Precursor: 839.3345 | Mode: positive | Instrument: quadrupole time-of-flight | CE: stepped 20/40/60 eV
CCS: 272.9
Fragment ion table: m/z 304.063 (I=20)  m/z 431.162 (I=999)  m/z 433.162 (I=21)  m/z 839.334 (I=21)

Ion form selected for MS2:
[2M+Na]+
What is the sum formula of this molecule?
C20H28N2O5S
